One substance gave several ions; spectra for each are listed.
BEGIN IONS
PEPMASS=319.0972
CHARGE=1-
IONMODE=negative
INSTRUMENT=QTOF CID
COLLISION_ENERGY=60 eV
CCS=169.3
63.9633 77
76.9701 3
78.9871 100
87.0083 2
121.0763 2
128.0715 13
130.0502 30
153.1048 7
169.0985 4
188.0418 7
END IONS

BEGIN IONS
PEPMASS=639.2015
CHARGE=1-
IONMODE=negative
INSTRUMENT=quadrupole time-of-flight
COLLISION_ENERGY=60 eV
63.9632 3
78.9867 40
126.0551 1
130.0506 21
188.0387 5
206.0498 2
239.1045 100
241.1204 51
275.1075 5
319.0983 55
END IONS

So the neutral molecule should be 320.1045 from 319.0972 as [M-H]-; 320.1044 from 639.2015 as [2M-H]-.
Which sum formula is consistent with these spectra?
C12H20N2O6S
Major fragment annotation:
from the [M-H]- precursor, 153.1048 C8H13N2O-; 130.0502 C5H8NO3-; 128.0715 C6H10NO2-; 78.9871 CH3O2S-; 63.9633 O2S-
Write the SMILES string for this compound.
CS(=O)(=O)N1CCCCC1C(=O)N1CCOC(C(=O)O)C1
